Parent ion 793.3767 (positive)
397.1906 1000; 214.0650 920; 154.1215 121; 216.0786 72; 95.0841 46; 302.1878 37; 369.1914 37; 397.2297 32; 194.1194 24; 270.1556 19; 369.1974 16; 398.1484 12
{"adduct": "[2M+H]+", "formula": "C18H28N4O4S", "smiles": "Cn1ncc2c1CCN(S(C)(=O)=O)C2C(=O)N1CCOCC2(CCCC2)C1", "instrument": "Bruker timsTOF Pro 2", "collision_energy": "60 eV", "ccs": "271.2"}
